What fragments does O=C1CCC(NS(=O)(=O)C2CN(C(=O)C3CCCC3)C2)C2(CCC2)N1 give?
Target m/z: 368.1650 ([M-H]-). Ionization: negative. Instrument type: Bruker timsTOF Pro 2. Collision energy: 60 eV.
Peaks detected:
strong (>30%): 79.982 [H2NO2S-] 112.077 [C6H10NO-] 125.072 [C6H9N2O-] 152.108 [C9H14NO-] 153.103 [C8H13N2O-]
medium (5-30%): 84.046 [C4H6NO-] 110.048 123.055 [C6H7N2O-] 125.096 [C8H13O-] 151.087 [C8H11N2O-] 167.119 216.069 [C9H14NO3S-]
CCS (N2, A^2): 191.9
